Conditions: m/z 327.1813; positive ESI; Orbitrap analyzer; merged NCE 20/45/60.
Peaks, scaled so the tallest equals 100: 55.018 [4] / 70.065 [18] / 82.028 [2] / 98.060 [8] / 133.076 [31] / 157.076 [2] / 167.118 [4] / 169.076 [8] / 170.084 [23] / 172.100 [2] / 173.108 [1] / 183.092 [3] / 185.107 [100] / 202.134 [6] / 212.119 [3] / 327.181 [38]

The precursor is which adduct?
[M+H]+
Neutral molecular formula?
C18H22N4O2
Fragment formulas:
202.134 C12H16N3+, 185.107 C12H13N2+, 170.084 C11H10N2+, 169.076 C11H9N2+, 133.076 C8H9N2+, 98.060 C5H8NO+, 70.065 C4H8N+, 55.018 C3H3O+
Single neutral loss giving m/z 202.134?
C6H7NO2
Which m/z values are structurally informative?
70.065 = pyrrolinium (proline/pyrrolidine immonium)
2D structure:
n1(C)c(C2CCCN2C(=O)C2CCCC(=O)N2)nc2ccccc21
